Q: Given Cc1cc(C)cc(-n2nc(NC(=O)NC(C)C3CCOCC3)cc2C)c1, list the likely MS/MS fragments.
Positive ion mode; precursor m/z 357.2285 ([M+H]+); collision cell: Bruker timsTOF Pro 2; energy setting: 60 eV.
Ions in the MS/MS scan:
145.089,1.00
158.097,0.75
161.108,0.57
144.079,0.54
159.093,0.51
228.114,0.50 "C13H14N3O+"
170.084,0.28 "C11H10N2+"
202.134,0.25 "C12H16N3+"
185.105,0.24
143.072,0.21
130.066,0.21
188.082,0.19 "C10H10N3O+"
120.081,0.19 "C8H10N+"
105.070,0.17 "C8H9+"
172.064,0.16
186.101,0.15
169.077,0.15 "C11H9N2+"
213.090,0.13
CCS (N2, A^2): 201.3
